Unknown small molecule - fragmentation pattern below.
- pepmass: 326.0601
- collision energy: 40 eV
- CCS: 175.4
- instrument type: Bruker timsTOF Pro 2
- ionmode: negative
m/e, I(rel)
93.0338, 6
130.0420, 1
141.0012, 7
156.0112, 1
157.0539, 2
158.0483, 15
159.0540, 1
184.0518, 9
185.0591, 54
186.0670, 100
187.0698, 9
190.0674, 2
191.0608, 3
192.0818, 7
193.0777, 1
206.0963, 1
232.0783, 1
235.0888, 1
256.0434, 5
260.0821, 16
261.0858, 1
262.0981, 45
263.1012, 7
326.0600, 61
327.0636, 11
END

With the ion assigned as [M-H]-, the free molecule has mass 326.0601 + 1.0073 = 327.0674.
The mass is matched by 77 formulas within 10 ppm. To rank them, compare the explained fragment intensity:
C16H13N3O3S -1.2 ppm, 85%
C8H14F5N3O3S -0.7 ppm, 82%
C8H15ClFN7O2S -2.1 ppm, 80%
The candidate C16H13N3O3S wins on explained fragment intensity; error -1.2 ppm, RDBE 12.
Breaking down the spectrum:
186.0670 C10H8N3O-, loss of C6H4O2S
184.0518 C10H6N3O-, loss of C6H6O2S
141.0012 C6H5O2S-, loss of C10H7N3O
Conclusion: N-[3-(6-oxo-1,6-dihydropyridazin-3-yl)phenyl]benzenesulfonamide, C16H13N3O3S, O=c1ccc(-c2cccc(NS(=O)(=O)c3ccccc3)c2)n[nH]1.
